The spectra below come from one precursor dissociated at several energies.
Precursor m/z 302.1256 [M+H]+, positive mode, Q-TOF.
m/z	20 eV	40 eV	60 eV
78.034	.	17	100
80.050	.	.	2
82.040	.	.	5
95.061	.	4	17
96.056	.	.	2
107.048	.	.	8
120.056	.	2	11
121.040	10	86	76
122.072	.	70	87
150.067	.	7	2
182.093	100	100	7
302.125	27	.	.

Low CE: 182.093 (C8H12N3O2+) most intense. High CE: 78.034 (C5H4N+) most intense.
Annotate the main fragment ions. 182.093 C8H12N3O2+; 122.072 C6H8N3+; 121.040 C6H5N2O+; 120.056 C6H6N3+; 95.061 C5H7N2+; 78.034 C5H4N+
Neutral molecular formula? C14H15N5O3
Compound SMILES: COC(=O)C1CCn2c(nnc2C(=O)Nc2ccccn2)C1
